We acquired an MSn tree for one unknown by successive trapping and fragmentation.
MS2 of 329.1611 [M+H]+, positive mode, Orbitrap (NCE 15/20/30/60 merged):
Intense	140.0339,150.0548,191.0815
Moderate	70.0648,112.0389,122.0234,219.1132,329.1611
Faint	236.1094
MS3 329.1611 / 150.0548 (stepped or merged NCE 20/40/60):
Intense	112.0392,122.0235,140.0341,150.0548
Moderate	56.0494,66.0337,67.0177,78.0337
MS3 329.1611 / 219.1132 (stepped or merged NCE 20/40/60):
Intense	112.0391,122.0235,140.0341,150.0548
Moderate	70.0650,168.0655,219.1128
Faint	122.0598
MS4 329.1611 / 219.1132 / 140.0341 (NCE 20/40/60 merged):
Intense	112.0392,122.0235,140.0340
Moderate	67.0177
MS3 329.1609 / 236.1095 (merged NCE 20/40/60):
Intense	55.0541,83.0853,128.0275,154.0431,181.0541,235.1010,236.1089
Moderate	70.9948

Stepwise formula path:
C17H21N4O3+, minus C9H13N3O gives C8H8NO2+
C17H21N4O3+, minus C5H6N2O gives C12H15N2O2+
From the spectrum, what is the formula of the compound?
C17H20N4O3
Which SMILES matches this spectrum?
C1(Oc2ccc(C)nn2)CCN(C(=O)c2cccnc2OCC)C1
